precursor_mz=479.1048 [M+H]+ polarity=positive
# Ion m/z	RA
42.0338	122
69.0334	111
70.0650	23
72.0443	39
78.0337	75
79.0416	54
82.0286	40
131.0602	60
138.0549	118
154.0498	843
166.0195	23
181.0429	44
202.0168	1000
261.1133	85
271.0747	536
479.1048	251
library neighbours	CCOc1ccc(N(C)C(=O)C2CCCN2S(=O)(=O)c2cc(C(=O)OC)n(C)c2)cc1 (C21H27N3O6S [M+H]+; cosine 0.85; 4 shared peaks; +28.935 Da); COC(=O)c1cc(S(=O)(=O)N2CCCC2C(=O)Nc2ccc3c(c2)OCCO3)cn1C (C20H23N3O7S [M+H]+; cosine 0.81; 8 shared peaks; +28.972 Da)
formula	C20H22N4O6S2
precursor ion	C20H23N4O6S2+
diagnostic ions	70.0650 = pyrrolinium (proline/pyrrolidine immonium)
rdbe	12
smiles	COC(=O)c1cc(S(=O)(=O)N2CCCC2C(=O)Nc2nc3ccc(OC)cc3s2)cn1C
instrument	Orbitrap ID-X, MSn scans merged into one pseudo-MS2
collision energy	NCE 20/30/40/60 merged
